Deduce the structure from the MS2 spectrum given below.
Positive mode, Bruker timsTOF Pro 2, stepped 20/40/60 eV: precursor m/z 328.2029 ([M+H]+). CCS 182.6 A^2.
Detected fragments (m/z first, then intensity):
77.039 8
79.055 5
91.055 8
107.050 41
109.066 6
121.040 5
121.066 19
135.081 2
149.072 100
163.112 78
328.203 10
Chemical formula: C19H25N3O2. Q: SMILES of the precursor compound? c12c(C(=O)NCc3ccccc3OCC(C)C)cnn1CCCC2.
